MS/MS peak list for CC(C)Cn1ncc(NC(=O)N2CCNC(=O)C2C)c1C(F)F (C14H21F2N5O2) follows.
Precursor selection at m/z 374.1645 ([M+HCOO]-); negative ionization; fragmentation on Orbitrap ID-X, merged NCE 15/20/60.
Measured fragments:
41.9981 [15] CNO- | 156.0261 [3] | 288.1465 [9] C14H18N5O2- | 328.1591 [100] C14H20F2N5O2-.
